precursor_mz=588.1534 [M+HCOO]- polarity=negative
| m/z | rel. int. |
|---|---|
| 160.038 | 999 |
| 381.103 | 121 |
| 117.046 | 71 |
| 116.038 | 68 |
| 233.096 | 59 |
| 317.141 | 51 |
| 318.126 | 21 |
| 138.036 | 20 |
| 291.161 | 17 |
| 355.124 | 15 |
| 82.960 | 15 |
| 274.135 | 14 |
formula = C26H24F3N5O3S
smiles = c1ccccc1-c1cc(CCCNC(=O)Nc2ccc(C(F)(F)F)cc2)nn1-c1ccc(S(N)(=O)=O)cc1
name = PTUPB
instrument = Orbitrap ID-X
collision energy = 60% (normalized)
